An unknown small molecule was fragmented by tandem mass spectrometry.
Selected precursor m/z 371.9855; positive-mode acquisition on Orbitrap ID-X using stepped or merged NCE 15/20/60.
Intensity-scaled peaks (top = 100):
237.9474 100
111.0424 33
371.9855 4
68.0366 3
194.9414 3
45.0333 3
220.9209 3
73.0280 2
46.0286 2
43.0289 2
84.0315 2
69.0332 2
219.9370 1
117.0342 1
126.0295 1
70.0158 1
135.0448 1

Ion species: [M+H]+
What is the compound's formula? C9H11FIN3O4
What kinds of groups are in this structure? alcohol, pyrimidine
What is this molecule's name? Fiacitabine
Proposed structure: Nc1nc(=O)n(C2OC(CO)C(O)C2F)cc1I
